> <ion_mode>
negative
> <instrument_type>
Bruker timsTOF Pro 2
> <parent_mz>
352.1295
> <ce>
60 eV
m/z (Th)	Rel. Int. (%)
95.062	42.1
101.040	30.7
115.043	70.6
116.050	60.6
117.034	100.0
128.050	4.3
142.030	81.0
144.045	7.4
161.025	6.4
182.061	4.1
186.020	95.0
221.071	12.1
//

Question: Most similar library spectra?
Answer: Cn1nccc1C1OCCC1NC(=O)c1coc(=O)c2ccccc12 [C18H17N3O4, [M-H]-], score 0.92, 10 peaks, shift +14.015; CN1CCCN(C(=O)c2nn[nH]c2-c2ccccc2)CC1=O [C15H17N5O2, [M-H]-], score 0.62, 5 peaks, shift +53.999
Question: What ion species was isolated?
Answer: [M-H]-
Question: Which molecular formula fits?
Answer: C19H19N3O4
Question: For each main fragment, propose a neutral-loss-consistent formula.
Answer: 186.020 C10H4NO3-; 142.030 C9H4NO-; 117.034 C8H5O-
Question: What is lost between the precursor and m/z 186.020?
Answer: C9H14N2O
Question: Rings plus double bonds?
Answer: 12
Question: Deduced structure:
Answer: Cc1nn(C)cc1C1OCCC1NC(=O)c1coc(=O)c2ccccc12
